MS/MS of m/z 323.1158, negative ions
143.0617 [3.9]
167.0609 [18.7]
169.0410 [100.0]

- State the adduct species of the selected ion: [M-H]-
- What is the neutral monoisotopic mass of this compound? 324.1222
- Suggest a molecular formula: C17H16N4O3
- Identify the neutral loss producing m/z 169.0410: C7H10N2O2
- Predicted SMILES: CCNC(=O)c1cc(NC(=O)c2cc(C)no2)nc2ccccc12
- Instrument: Bruker timsTOF Pro 2
- Which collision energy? 40 eV
- Collision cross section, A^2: 184.2
